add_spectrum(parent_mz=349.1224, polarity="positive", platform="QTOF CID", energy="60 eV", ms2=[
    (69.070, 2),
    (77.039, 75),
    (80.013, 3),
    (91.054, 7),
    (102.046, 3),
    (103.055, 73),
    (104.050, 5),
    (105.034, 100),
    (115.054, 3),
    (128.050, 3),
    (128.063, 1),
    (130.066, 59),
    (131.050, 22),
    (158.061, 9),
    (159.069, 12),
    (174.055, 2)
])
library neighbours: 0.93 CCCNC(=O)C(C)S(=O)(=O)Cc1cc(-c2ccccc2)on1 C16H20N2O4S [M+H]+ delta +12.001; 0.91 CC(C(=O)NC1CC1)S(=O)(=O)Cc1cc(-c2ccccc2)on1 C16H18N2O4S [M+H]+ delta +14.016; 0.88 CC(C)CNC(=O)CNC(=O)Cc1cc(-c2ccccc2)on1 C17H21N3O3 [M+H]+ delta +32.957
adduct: [M+H]+
candidate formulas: C9H22ClFN6O3S (+1.3 ppm), C17H20N2O4S (+2.1 ppm), C14H16N6O5 (-8.9 ppm); 93 CHNOPSFCl formulas within 10 ppm
formula: C17H20N2O4S
precursor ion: C17H21N2O4S+
fragments: 159.069 C10H9NO+; 158.061 C10H8NO+; 130.066 C9H8N+; 80.013 C4H2NO+; 77.039 C6H5+
diagnostic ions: 77.039 = phenyl
groups: amide, sulfone, benzene ring
smiles: O=C(CS(=O)(=O)Cc1cc(-c2ccccc2)on1)NC1CCCC1
name: N-cyclopentyl-2-[(5-phenyl-1,2-oxazol-3-yl)methanesulfonyl]acetamide
